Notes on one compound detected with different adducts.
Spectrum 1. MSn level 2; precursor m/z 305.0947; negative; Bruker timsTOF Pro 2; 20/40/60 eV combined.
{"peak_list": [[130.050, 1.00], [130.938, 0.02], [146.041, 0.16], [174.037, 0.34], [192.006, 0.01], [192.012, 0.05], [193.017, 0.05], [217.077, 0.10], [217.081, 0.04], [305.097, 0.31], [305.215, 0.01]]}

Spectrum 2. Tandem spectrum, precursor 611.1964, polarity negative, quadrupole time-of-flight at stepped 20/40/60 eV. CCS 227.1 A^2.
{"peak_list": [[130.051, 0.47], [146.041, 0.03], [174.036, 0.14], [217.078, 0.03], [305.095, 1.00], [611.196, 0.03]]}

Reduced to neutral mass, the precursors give 306.1020 from 305.0947 as [M-H]-, 306.1018 from 611.1964 as [2M-H]-.
1. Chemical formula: C15H15FN2O4
2. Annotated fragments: from the [2M-H]- precursor, 305.095 C15H14FN2O4-, 217.078 C12H10FN2O-, 174.036 C10H5FNO-, 146.041 C9H5FN-, 130.051 C5H8NO3-
3. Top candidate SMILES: O=C(O)C1CN(C(=O)Cc2c[nH]c3cc(F)ccc23)CCO1
